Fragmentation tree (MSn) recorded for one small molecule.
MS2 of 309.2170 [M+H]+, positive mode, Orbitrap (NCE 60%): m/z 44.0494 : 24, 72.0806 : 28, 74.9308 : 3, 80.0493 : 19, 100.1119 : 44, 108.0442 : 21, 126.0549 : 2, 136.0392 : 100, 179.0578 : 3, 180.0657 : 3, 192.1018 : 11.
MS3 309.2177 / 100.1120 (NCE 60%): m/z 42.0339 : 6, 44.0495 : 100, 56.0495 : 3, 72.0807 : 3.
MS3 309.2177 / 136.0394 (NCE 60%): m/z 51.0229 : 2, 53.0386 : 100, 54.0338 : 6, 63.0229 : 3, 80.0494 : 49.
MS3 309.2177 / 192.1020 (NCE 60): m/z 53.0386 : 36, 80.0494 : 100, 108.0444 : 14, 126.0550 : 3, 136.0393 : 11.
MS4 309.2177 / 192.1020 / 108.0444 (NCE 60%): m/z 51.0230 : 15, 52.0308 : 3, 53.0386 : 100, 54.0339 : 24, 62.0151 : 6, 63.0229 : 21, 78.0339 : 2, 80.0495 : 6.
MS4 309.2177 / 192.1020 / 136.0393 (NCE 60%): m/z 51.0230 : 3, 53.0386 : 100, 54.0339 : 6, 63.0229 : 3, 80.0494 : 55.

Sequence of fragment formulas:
C17H29N2O3+, minus C11H15NO3 gives C6H14N+
C17H29N2O3+, minus C10H23NO gives C7H6NO2+
C17H29N2O3+, minus C6H15NO gives C11H14NO2+, minus C5H8O gives C6H6NO+
C17H29N2O3+, minus C6H15NO gives C11H14NO2+, minus C4H8 gives C7H6NO2+
Candidate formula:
C17H28N2O3
Predicted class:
Benzene and substituted derivatives / Benzoic acids and derivatives
Name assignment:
Oxybuprocaine
Annotation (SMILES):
C(CCC)Oc1cc(C(=O)OCCN(CC)CC)ccc1N
